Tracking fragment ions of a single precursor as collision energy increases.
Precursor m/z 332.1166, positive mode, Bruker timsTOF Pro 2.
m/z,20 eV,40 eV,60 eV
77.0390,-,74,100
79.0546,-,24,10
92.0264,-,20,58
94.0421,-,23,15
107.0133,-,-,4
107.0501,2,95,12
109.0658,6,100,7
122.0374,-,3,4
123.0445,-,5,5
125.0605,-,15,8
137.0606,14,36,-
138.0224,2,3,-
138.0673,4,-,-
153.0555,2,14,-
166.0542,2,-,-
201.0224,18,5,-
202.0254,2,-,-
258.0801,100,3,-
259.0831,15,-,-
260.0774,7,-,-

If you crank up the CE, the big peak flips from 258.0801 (C11H16NO4S+) to 77.0390 (C6H5+).
Adduct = [M+H]+
Formula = C14H21NO6S
Smiles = O(C)c1ccc(OC)cc1S(=O)(=O)N(C)C(C)C(=O)OCC
